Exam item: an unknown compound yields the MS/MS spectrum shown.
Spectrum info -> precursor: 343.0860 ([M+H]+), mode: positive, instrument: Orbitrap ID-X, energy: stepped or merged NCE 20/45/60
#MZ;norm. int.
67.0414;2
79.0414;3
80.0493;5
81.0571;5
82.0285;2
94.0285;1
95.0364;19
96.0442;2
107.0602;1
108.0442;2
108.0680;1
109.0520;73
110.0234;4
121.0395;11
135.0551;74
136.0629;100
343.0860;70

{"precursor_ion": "C16H15N4O3S+", "formula": "C16H14N4O3S", "smiles": "c1cccc(-n2cc(S(=O)(=O)N3CCOc4ccncc43)cn2)c1"}
